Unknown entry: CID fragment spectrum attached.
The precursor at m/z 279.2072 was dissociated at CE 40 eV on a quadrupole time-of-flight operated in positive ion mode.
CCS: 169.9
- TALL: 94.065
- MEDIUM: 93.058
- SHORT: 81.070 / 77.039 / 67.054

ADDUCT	[M+H]+
FORMULA	C16H26N2O2
NAME	2-cyclooctyl-2-hydroxy-N-[2-(1H-pyrrol-2-yl)ethyl]acetamide
SMILES	c1cc[nH]c1CCNC(=O)C(O)C1CCCCCCC1
